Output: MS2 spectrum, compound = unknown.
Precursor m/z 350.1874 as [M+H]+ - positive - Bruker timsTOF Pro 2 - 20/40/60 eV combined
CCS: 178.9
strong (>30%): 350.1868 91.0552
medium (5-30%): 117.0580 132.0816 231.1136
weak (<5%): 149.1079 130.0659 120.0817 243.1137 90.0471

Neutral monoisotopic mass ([M+H]+): 350.1874 - 1.0073 = 349.1801 Da
Mass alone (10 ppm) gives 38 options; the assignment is C21H23N3O2, error +3.1 ppm, RDBE 12.
Fragment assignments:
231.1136 C13H15N2O2+, loss of C8H9N
132.0816 C9H10N+, loss of C12H14N2O2
117.0580 C8H7N+, loss of C13H17N2O2
91.0552 C7H7+, loss of C14H17N3O2; benzyl/tropylium
The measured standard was 1-benzyl-5-oxo-N-{[1-(pyridin-2-yl)cyclopropyl]methyl}pyrrolidine-3-carboxamide (C21H23N3O2), SMILES O=C(NCC1(c2ccccn2)CC1)C1CC(=O)N(Cc2ccccc2)C1.
